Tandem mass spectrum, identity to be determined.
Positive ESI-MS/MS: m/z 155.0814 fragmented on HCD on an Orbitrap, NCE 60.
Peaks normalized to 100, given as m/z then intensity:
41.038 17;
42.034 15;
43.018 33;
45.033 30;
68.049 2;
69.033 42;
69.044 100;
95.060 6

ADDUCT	[M+H]+
FORMULA	C7H10N2O2
SMILES	CC(CC(=O)O)n1cccn1
NAME	3-(1H-Pyrazol-1-yl)butanoic acid
